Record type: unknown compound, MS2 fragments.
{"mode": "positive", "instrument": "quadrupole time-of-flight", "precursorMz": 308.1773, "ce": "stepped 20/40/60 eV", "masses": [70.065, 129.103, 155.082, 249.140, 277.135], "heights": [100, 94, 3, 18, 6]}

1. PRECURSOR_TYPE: [M+H]+
2. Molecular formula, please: C16H22FN3O2
3. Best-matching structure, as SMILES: CNC(=O)C1CCCN1C(=O)NCCCc1cccc(F)c1
